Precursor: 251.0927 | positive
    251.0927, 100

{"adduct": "[M+H]+", "candidate_formulas": "C14H10N4O (-0.1 ppm), C6H12ClFN8 (-1.3 ppm), C14H18S2 (+1.7 ppm), C11H11FN4O2 (-4.7 ppm); 7 CHNOPSFCl formulas within 5 ppm", "formula": "C14H10N4O", "precursor_ion": "C14H11N4O+", "instrument": "Orbitrap ID-X", "collision_energy": "NCE 20"}
